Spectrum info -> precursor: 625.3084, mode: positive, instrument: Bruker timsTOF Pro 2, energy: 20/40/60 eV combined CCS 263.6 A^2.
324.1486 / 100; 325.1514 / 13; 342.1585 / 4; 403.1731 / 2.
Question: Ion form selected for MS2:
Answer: [2M+Na]+
Question: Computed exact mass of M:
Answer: 301.1590
Question: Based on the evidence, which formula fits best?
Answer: C17H20FN3O
Question: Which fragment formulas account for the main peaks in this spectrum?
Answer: 324.1486 C17H20FN3NaO+
